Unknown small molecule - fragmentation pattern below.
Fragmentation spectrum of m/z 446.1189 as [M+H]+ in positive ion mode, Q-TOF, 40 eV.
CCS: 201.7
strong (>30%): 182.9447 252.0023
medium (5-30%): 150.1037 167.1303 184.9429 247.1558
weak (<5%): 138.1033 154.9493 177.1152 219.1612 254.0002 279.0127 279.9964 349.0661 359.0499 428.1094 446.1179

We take [M+H]+, so the intact neutral weighs 446.1189 - 1.0073 = 445.1116 Da.
Allowing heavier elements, C20H24BrN5O2 fits at +0.6 ppm (RDBE 11).
Fragment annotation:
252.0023 C11H11BrNO+, loss of C9H14N4O
247.1558 C13H19N4O+, loss of C7H6BrNO
182.9447 C7H4BrO+, loss of C13H21N5O
167.1303 C8H15N4+, loss of C12H10BrNO2
150.1037 C8H12N3+, loss of C12H13BrN2O2
Suggested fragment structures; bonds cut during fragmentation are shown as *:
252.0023 *C1CCCN1C(=O)c1ccc(Br)cc1
247.1558 *CCCC(*)C(=O)NCc1nnc2n1CCCCC2
182.9447 *C(=O)c1ccc(Br)cc1
167.1303 *NCc1nnc2n1CCCCC2
Taken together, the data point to O=C(NCc1nnc2n1CCCCC2)C1CCCN1C(=O)c1ccc(Br)cc1 (C20H24BrN5O2).
